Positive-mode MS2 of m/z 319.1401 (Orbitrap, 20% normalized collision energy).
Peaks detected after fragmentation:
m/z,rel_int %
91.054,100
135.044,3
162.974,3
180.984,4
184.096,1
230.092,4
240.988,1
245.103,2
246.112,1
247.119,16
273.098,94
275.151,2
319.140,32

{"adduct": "[M+H]+", "formula": "C15H18N4O4", "smiles": "CCOC(=O)N(C)c1c(N)n(Cc2ccccc2)c(=O)[nH]c1=O"}
